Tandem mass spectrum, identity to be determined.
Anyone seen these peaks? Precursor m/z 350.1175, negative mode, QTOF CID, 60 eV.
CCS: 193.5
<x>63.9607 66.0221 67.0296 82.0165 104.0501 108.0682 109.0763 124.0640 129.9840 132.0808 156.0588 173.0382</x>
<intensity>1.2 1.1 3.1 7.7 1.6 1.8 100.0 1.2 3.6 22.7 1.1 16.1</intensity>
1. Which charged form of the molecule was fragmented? [M-H]-
2. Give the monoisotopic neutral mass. 351.1253
3. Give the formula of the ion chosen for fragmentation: C16H20N3O4S-
4. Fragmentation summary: 173.0382 C6H9N2O2S-, 132.0808 C9H10N-, 109.0763 C6H9N2-
5. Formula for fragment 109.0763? C6H9N2-
6. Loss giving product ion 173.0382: C10H11NO2
7. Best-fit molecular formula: C16H21N3O4S
8. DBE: 8
9. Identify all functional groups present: carboxylic acid; aniline nitrogen; sulfonamide; benzene ring; imidazole
10. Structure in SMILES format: CC(Cc1ccc(NS(=O)(=O)c2cn(C(C)C)cn2)cc1)C(=O)O
